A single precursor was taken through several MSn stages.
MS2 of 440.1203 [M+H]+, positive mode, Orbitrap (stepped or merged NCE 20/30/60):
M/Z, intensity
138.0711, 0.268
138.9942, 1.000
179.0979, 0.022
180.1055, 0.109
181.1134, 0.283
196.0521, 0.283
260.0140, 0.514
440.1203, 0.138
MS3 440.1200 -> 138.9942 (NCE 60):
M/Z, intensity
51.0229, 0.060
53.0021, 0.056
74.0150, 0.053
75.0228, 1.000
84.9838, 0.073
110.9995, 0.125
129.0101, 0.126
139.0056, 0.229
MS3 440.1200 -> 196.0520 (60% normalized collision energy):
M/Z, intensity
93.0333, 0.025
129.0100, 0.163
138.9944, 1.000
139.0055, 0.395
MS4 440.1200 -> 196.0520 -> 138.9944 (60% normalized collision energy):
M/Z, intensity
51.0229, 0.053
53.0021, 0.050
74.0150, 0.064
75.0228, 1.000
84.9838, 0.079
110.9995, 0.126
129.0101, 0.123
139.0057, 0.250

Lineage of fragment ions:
C20H24ClFN3O3S+ -(C13H20FN3O2S)-> C7H4ClO+
C20H24ClFN3O3S+ -(C10H13FN2O2S)-> C10H11ClNO+ -(C3H7N)-> C7H4ClO+
Formula	C20H23ClFN3O3S
Smiles	c1(N2CCN(S(=O)(=O)CCCNC(=O)c3ccc(Cl)cc3)CC2)ccc(F)cc1
